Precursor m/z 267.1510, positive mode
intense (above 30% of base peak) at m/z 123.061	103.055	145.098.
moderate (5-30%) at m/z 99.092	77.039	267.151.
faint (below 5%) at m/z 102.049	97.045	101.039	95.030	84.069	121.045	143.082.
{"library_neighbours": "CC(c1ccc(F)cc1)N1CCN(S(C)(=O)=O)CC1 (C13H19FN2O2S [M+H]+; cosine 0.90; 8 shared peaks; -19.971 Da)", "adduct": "[M+H]+", "neutral_mass": "266.1431", "formula": "C14H19FN2O2", "smiles": "c1(F)ccc(C(C)N2CCN(CC(=O)O)CC2)cc1", "instrument": "Bruker timsTOF Pro 2", "collision_energy": "20/40/60 eV combined", "ccs": "159.4"}
